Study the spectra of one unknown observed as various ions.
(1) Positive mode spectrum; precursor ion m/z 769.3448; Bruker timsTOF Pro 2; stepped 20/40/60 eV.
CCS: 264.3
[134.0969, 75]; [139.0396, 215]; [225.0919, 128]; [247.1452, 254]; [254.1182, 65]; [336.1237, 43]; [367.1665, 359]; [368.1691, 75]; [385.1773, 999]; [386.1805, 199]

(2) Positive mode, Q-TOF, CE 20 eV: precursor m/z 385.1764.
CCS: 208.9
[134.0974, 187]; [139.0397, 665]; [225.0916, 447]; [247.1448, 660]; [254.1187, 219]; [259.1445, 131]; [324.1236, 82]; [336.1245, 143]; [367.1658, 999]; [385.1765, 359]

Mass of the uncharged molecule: 384.1688 from 769.3448 as [2M+H]+, 384.1691 from 385.1764 as [M+H]+.
Question: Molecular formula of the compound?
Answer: C21H24N2O5
Question: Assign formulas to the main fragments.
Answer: from the [M+H]+ precursor, 367.1658 C21H23N2O4+, 336.1245 C20H18NO4+, 247.1448 C14H19N2O2+, 139.0397 C7H7O3+, 134.0974 C9H12N+
Question: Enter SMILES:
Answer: Cc1oc(CN(C)C(=O)C2CC(=O)N(CCc3ccccc3)C2)cc1C(=O)O
